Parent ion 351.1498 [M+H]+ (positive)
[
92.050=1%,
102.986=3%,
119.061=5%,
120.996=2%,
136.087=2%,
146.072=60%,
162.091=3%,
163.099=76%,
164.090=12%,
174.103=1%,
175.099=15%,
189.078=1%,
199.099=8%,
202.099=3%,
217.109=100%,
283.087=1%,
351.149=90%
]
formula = C16H22N4O3S
smiles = c1nc(NC(=O)CCS(=O)(=O)C2CCCC2)c2c(C)c(C)[nH]c2n1
instrument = Bruker timsTOF Pro 2
collision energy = stepped 20/40/60 eV
